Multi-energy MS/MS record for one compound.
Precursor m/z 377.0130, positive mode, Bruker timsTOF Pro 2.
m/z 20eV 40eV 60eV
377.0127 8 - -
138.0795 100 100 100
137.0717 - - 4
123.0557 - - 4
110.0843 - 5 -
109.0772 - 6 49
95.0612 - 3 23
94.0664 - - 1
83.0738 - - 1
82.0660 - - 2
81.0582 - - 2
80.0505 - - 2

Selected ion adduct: [M+H]+. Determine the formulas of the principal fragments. 138.0795 C7H10N2O+, 109.0772 C6H9N2+, 95.0612 C5H7N2+. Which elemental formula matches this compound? C14H14Cl2N2O4S. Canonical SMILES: COc1cc(Cl)c(S(=O)(=O)Nc2c(C)ccn(C)c2=O)cc1Cl. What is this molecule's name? 2,5-dichloro-N-(1,4-dimethyl-2-oxo-1,2-dihydropyridin-3-yl)-4-methoxybenzene-1-sulfonamide.
